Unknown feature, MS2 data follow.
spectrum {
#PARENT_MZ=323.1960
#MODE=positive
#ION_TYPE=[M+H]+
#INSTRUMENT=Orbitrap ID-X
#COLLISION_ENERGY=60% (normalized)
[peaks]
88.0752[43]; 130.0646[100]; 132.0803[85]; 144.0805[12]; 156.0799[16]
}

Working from [M+H]+: M = 323.1960 - 1.0073 = 322.1887 Da.
A 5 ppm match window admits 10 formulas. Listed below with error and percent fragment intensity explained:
C17H26N2O4 -1.7 ppm, 94%
C18H27FN2S +2.6 ppm, 83%
C10H23FN8O3 +3.1 ppm, 23%
C10H26N8O2S -3.8 ppm, 23%
With C17H26N2O4, the peak at m/z 88.0752 becomes C4H10NO+; with C18H27FN2S it stays unassigned.
best_formula=C17H26N2O4 ppm_error=-1.7 rdbe=6
Product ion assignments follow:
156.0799 C11H10N+, loss of C6H17NO4
144.0805 C10H10N+, loss of C7H17NO4
132.0803 C9H10N+, loss of C8H17NO4
130.0646 C9H8N+, loss of C8H19NO4
88.0752 C4H10NO+, loss of C13H17NO3
Fragment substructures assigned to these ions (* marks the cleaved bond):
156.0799 *CC(*)Cn1ccc2ccccc21
144.0805 *C(*)Cn1ccc2ccccc21
132.0803 *Cn1ccc2ccccc21
130.0646 *Cn1ccc2ccccc21
Solution: 1-[(2-HYDROXY-3-METHOXYPROPYL)(2-HYDROXYETHYL)AMINO]-3-(1H-INDOL-1-YL)PROPAN-2-OL (C17H26N2O4), SMILES c1cn(CC(O)CN(CCO)CC(O)COC)c2ccccc12.
